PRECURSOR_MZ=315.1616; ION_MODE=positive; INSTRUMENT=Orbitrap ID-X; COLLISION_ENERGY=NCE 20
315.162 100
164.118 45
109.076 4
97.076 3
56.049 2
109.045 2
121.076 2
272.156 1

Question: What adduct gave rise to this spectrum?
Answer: [M+H]+
Question: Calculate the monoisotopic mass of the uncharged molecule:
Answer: 314.1543
Question: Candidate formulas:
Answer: C17H19FN4O (+0.1 ppm), C17H27FS2 (+1.6 ppm), C16H26O4S (-2.7 ppm), C12H19F5N4 (+4.3 ppm), C9H26N6O2S2 (-4.9 ppm); 16 CHNOPSFCl formulas within 5 ppm
Question: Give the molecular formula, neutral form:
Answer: C17H19FN4O
Question: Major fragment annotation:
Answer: 164.118 C9H14N3+; 109.076 C6H9N2+; 97.076 C5H9N2+
Question: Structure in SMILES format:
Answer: O=C(NCc1ccc(F)cc1)N1CCn2nc(C3CC3)cc2C1
